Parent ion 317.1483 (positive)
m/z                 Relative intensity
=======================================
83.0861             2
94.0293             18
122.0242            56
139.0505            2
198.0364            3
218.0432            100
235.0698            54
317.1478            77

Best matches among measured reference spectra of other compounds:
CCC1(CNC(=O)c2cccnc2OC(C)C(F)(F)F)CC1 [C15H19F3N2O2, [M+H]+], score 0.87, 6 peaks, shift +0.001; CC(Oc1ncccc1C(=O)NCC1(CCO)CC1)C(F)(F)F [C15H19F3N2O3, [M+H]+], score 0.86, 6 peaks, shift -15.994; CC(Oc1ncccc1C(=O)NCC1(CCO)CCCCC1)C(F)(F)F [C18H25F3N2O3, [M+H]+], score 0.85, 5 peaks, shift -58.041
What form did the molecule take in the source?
[M+H]+
Formula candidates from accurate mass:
C15H19F3N2O2 (+3.7 ppm), C8H22FN6O4P (-4.4 ppm), C20H22ClF (+5.1 ppm); 44 CHNOPSFCl formulas within 10 ppm
Predicted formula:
C15H19F3N2O2
Functional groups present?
amide, pyridine, trifluoromethyl
Enter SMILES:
CC(Oc1ncccc1C(=O)NCC1(C)CCC1)C(F)(F)F
MS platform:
Bruker timsTOF Pro 2
Collision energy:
20/40/60 eV combined
Collision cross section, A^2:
168.4
